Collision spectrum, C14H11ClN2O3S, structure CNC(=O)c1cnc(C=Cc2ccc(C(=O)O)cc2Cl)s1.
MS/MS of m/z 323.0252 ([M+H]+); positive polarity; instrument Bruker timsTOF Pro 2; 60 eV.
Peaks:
101.0389  176 [C8H5+], 115.0543  90, 127.0412  65, 128.0497  594, 149.0160  70 [C9H6Cl+], 158.0187  174, 162.0112  135, 172.0396  180, 184.0223  999 [C11H6NS+], 186.0377  790 [C11H8NS+], 219.9985  164 [C11H7ClNS+], 230.0273  598 [C12H8NO2S+]
CCS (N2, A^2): 179.5
